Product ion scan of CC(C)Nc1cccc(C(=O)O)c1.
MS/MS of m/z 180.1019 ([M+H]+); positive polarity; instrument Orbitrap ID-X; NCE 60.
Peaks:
95.0488 100
65.0382 88
94.0648 71
77.0382 70
92.0491 40
93.0569 28
41.0384 28
152.0705 24
43.0540 20
138.0546 18
79.0539 18
120.0440 13
110.0597 11
121.0280 10
53.0383 9
